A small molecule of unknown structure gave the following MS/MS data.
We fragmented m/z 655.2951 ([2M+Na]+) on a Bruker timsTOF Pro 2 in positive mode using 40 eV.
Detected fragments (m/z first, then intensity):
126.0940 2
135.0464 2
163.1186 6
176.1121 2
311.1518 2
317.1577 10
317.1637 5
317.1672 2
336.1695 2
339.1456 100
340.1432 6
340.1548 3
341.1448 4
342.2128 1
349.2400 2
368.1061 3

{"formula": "C16H20N4O3", "name": "4-[(3S,4S)-1-(2-cyclopropylfuran-3-carbonyl)-4-methoxypyrrolidin-3-yl]-1-methyl-1H-1,2,3-triazole", "smiles": "COC1CN(C(=O)c2ccoc2C2CC2)CC1c1cn(C)nn1"}
